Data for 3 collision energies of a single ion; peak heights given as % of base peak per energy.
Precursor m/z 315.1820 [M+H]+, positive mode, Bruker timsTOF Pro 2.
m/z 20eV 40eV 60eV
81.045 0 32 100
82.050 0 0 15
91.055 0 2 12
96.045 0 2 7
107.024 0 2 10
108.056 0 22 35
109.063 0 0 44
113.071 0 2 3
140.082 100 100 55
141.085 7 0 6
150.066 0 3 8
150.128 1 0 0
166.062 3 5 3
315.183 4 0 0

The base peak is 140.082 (C6H10N3O+) when the collision energy is low and 81.045 (C4H5N2+) when it is high.
Interpreted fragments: 140.082 C6H10N3O+, 108.056 C5H6N3+, 91.055 C7H7+, 81.045 C4H5N2+. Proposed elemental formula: C17H22N4O2. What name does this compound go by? 3-[6-(methoxymethyl)pyrimidin-4-yl]-1-(4-phenylbutan-2-yl)urea. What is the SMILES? COCc1cc(NC(=O)NC(C)CCc2ccccc2)ncn1.
